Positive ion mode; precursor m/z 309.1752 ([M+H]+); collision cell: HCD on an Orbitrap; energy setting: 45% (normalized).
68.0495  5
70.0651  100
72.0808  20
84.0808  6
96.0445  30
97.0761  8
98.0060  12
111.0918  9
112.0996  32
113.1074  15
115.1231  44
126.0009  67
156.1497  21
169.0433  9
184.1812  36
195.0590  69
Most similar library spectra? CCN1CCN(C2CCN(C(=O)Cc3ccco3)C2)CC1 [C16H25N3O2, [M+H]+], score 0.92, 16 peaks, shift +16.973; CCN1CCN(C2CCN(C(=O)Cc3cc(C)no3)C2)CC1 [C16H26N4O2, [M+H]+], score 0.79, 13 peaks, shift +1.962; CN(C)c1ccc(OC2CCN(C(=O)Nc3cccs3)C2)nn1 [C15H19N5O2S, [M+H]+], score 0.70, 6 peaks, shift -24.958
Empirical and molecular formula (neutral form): C15H24N4OS
Propose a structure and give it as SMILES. CCN1CCN(C2CCN(C(=O)Cc3cncs3)C2)CC1
